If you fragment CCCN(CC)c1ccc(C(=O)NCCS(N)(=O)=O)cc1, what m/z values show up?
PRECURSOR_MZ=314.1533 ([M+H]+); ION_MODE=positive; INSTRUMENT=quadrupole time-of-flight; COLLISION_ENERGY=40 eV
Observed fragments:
271.100; 0.026 (C11H17N3O3S+)
256.075; 0.434 (C10H14N3O3S+)
190.123; 0.299 (C12H16NO+)
162.092; 0.238 (C10H12NO+)
148.076; 1.000 (C9H10NO+)
136.113; 0.053 (C9H14N+)
133.991; 0.021 (C3H4NO3S+)
133.089; 0.070 (C9H11N+)
132.045; 0.286 (C8H6NO+)
122.097; 0.137 (C8H12N+)
120.081; 0.065 (C8H10N+)
120.045; 0.196 (C7H6NO+)
106.065; 0.034 (C7H8N+)
94.066; 0.093 (C6H8N+)
93.057; 0.022 (C6H7N+)
92.049; 0.020 (C6H6N+)
